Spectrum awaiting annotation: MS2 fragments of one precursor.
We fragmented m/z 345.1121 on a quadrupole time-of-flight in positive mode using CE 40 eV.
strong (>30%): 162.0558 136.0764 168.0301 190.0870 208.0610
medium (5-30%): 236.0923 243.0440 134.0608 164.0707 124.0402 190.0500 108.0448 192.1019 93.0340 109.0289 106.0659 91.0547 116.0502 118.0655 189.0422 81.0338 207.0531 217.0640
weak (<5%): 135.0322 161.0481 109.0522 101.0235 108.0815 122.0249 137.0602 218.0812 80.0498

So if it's [M+H]+, the molecule itself is 345.1121 - 1.0073 = 344.1048 Da.
Mass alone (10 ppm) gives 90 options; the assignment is C14H20N2O6S, error +1.8 ppm, RDBE 6.
Fragment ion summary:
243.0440 C9H11N2O4S+, loss of C5H10O2
236.0923 C12H14NO4+, loss of C2H7NO2S
208.0610 C10H10NO4+, loss of C4H11NO2S
190.0870 C11H12NO2+, loss of C3H9NO4S
162.0558 C9H8NO2+, loss of C5H13NO4S
136.0764 C8H10NO+, loss of C6H11NO5S
134.0608 C8H8NO+, loss of C6H13NO5S
The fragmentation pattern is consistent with c1c(S(=O)(=O)N(C)C)ccc(OCC)c1NC(=O)C(C)C(=O)O, formula C14H20N2O6S.
